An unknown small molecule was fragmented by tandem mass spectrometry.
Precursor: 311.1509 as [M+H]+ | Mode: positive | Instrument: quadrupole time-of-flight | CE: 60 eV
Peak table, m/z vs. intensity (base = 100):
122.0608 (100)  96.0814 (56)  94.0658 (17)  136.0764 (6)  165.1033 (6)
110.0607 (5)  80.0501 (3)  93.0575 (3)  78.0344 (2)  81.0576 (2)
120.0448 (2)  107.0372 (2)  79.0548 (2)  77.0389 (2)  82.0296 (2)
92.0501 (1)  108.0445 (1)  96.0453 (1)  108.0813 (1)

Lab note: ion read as [M+H]+, so M = 311.1509 - 1.0073 = 310.1436 Da.
Elemental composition C17H18N4O2 (+2.1 ppm, RDBE 11), picked from 33 formulas within 10 ppm.
Explained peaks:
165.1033 C9H13N2O+, loss of C8H6N2O
136.0764 C8H10NO+, loss of C9H9N3O
122.0608 C7H8NO+, loss of C10H11N3O
110.0607 C6H8NO+, loss of C11H11N3O
96.0814 C6H10N+, loss of C11H9N3O2
94.0658 C6H8N+, loss of C11H11N3O2
Likely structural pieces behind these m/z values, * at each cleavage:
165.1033 *CN1CCC(c2ncco2)CC1
136.0764 *CCC(CC*)c1ncco1
96.0814 *CN1CCC(*)CC1
94.0658 *CN1CCC(*)CC1
It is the C17H18N4O2 compound drawn as O=c1[nH]c(CN2CCC(c3ncco3)CC2)nc2ccccc12.
